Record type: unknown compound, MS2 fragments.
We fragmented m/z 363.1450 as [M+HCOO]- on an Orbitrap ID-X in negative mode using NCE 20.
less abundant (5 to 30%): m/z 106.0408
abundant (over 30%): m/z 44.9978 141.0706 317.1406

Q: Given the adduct [M+HCOO]-, what is the neutral mass? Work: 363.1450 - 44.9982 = 318.1468 Da.
Within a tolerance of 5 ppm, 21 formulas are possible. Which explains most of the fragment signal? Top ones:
C14H18F4N4 +0.1 ppm, 82%
C9H24F2N6S2 -1.2 ppm, 96%
C19H26S2 -2.5 ppm, 96%
C9H16F2N10O -2.7 ppm, 100%
C19H18N4O -4.0 ppm, 100%
Coverage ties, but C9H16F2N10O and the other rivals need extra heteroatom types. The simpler C19H18N4O is right (-4.0 ppm; RDBE 13).
Product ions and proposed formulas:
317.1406 C19H17N4O-, loss of formic acid from the adduct (CH2O2)
141.0706 C11H9-, loss of C9H10N4O3
106.0408 C5H4N3-, loss of C15H15NO3
Fragment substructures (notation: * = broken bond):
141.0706 *Cc1cccc2ccccc12
106.0408 *n1ccn2nccc12
The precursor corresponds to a C19H18N4O species with structure O=C(Cc1cccc2ccccc12)NCCn1ccn2nccc12.
